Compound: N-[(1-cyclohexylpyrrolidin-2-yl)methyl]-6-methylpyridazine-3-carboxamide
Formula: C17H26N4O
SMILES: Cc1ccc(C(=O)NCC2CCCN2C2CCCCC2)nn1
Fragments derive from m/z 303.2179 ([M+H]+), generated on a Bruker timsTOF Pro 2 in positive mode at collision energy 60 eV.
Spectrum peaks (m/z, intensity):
dominant [30-100%]: 121.0407	95.0612	93.0459	84.0818
intermediate [5-30%]: 204.1139	203.1294	138.0672	135.0561
